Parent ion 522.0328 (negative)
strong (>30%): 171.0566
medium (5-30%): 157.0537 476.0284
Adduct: [M+HCOO]-
Formula: C20H20BrN3O4S
Precursor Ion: C21H21BrN3O6S-
Fragments: 476.0284 C20H19BrN3O4S-, 171.0566 C10H7N2O-
Groups: sulfonamide; benzene ring; aryl bromide
Smiles: CCOc1ccc(Br)cc1S(=O)(=O)NCCn1nc(-c2ccccc2)ccc1=O
Instrument: Orbitrap ID-X
Collision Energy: stepped or merged NCE 15/20/60
